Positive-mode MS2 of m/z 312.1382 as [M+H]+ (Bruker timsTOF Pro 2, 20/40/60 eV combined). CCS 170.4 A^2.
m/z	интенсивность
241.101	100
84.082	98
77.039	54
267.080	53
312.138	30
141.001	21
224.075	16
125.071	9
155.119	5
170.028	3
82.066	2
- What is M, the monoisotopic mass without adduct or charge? 311.1304
- Which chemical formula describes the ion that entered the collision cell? C14H22N3O3S+
- Assignment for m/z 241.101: C11H17N2O2S+
- What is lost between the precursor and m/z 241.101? C3H5NO
- What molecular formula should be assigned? C14H21N3O3S
- In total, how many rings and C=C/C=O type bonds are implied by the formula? 6
- Please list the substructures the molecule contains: sulfonamide, urea, benzene ring, piperidine
- Structure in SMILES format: c1ccc(S(=O)(=O)NC2CCCN(C(=O)NCC)C2)cc1
